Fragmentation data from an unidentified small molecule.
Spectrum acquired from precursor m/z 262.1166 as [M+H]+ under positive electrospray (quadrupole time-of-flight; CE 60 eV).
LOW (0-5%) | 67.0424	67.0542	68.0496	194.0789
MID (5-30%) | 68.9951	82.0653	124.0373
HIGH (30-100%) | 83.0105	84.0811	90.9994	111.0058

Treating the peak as [M+H]+ leaves a neutral of 262.1166 - 1.0073 = 261.1093 Da.
Taking C11H14F3N3O from the 14 candidates at 10 ppm (+1.6 ppm error, RDBE 5).
What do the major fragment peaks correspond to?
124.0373 C4H5F3N+, loss of C7H10N2O
111.0058 C3H2F3O+, loss of C8H13N3
90.9994 C3HF2O+, loss of C8H14FN3
84.0811 C5H10N+, loss of C6H5F3N2O
83.0105 C2H2F3+, loss of C9H13N3O
Best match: n1cccn1CC1CCCN1C(=O)CC(F)(F)F [C11H14F3N3O]
